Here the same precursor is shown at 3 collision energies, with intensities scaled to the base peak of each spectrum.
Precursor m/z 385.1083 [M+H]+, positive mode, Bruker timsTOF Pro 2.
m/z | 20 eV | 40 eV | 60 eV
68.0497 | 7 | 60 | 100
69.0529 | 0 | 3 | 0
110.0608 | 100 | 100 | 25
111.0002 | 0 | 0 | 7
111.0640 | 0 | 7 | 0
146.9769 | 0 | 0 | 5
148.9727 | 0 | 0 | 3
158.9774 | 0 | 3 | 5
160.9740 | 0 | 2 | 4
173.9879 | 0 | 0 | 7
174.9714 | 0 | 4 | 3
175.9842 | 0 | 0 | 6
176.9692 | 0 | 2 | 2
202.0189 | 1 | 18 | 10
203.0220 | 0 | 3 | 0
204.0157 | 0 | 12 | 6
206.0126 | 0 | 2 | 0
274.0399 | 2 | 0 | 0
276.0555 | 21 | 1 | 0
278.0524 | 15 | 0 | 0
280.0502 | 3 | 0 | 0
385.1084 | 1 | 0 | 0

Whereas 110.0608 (C6H8NO+) is the most intense fragment under gentle conditions, 68.0497 (C4H6N+) prevails under harsh ones.
FRAGMENTS: 276.0555 C12H16Cl2NO2+, 202.0189 C9H10Cl2N+, 110.0608 C6H8NO+, 68.0497 C4H6N+
FORMULA: C18H22Cl2N2O3
SMILES: CCOC(=O)C(c1cc(Cl)cc(Cl)c1)N(CC)Cc1c(C)noc1C
